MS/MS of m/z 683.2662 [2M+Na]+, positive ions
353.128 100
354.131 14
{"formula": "C18H19FN2O3", "instrument": "Bruker timsTOF Pro 2", "collision_energy": "20 eV", "ccs": "268.5"}
